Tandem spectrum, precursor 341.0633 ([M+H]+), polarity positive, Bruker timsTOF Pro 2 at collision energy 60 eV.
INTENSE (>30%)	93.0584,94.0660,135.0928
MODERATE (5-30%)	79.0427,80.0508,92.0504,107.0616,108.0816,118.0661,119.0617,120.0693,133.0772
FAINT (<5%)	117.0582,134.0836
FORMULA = C14H16N2O4S2
NAME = 4-[(propan-2-yl)[(pyridin-3-yl)methyl]sulfamoyl]thiophene-2-carboxylic acid
SMILES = CC(C)N(Cc1cccnc1)S(=O)(=O)c1csc(C(=O)O)c1
